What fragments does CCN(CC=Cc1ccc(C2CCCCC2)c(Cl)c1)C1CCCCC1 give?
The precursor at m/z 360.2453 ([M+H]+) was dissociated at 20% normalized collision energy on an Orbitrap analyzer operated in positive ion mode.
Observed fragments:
55.0543;5,
83.0855;41,
126.1277;6,
151.0309;100,
224.0632;3,
233.1093;4,
360.2450;55
